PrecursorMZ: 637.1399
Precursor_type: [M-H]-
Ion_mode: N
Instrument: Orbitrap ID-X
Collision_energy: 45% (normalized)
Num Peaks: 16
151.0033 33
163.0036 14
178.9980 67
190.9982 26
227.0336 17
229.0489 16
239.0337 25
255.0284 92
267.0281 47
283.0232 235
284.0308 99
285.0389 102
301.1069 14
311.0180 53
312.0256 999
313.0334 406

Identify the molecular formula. C28H30O17. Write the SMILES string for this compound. O=c1c(OC2OC(CO)C(O)C(O)C2OC2OC(CO)C(O)C(O)C2O)c(-c2ccc(O)cc2)oc2cc3c(c(O)c12)OCO3.
